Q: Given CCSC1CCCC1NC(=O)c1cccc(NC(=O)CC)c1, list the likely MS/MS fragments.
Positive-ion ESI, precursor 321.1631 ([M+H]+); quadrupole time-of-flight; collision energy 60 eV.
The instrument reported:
[92.0496, 1.00],[148.0761, 0.49],[120.0808, 0.32],[133.0521, 0.29],[103.0544, 0.25],[77.0386, 0.20],[65.0391, 0.19],[176.0706, 0.16],[91.0545, 0.14],[131.0727, 0.10],[93.0696, 0.10],[120.0444, 0.09],[130.0659, 0.09],[79.0542, 0.07],[93.0341, 0.07],[118.0647, 0.06],[105.0567, 0.06],[94.0656, 0.05],[80.0498, 0.04],[106.0653, 0.04]
Collision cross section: 180.4
